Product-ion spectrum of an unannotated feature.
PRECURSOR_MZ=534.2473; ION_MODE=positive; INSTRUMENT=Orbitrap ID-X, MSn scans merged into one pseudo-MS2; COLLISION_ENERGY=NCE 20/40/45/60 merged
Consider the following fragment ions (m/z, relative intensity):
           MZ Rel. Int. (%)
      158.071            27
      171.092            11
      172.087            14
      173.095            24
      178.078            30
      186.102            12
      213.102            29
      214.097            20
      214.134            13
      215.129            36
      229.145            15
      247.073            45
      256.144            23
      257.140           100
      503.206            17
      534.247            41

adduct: [M+H]+
formula: C30H30F3N5O
smiles: C(Cc1cc(-c2ccc(-c3ccc(C(F)(F)F)cc3)cc2)nn1-c1ccc(N2CCNCC2)cc1)C(=O)NC
name: ILK-IN-2
